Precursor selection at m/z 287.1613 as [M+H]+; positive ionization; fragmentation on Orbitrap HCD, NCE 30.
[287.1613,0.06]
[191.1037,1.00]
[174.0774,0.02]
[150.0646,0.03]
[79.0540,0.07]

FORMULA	C14H18N6O
FRAGMENTS	191.1037 C8H11N6+, 79.0540 C6H7+
CLASS	Cyclopentyl nucleosides
SMILES	Nc1nc(NC2CC2)c2ncn(C3C=CC(CO)C3)c2n1
NAME	abacavir
